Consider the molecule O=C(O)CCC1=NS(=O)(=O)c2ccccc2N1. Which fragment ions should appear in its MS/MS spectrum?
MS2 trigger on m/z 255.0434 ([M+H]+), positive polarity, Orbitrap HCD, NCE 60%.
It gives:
#m/e,Int.,ion
55.0176,35,C3H3O+
79.0209,49,
92.0490,100,C6H6N+
95.0488,32,
130.0647,41,C9H8N+
131.0600,73,C8H7N2+
132.9603,35,
